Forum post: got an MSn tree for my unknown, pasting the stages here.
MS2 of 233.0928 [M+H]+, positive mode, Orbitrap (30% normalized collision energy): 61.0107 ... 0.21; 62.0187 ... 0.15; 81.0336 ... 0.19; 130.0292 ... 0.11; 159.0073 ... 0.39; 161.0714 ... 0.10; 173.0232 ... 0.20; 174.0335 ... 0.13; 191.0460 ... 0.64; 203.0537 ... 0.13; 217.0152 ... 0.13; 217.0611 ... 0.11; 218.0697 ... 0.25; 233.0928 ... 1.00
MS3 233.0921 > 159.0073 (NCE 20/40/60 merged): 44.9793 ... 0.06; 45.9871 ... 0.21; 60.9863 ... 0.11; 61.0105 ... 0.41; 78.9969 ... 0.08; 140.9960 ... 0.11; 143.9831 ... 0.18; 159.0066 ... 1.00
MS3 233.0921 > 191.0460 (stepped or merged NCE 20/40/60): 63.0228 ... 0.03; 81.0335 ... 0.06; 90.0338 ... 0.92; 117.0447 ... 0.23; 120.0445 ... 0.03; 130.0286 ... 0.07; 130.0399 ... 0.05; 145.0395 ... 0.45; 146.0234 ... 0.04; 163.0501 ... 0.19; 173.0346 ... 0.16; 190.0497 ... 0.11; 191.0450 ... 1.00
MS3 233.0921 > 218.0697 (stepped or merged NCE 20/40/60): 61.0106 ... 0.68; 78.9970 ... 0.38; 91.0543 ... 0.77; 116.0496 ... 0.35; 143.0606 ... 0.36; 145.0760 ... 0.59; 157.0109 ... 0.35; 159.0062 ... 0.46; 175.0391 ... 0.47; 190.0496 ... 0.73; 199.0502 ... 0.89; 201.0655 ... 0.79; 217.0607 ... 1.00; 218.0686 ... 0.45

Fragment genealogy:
C12H13N2O3+ -(C3H6)-> C9H7N2O3+
C12H13N2O3+ -(CH3)-> C11H10N2O3+
Q: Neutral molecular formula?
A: C12H12N2O3
Q: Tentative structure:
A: CC(C)n1nc(C(=O)O)c2ccccc2c1=O
